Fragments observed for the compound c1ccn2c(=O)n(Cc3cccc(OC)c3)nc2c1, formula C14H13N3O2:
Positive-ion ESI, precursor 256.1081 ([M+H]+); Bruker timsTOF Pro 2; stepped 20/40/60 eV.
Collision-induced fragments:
• 121.065 — 100 C8H9O+,
• 91.055 — 34 C7H7+,
• 256.108 — 17 C14H14N3O2+,
• 148.051 — 13 C7H6N3O+,
• 78.047 — 11 C6H6+,
• 77.039 — 10 C6H5+,
• 106.042 — 5,
• 78.034 — 2
CCS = 158.8
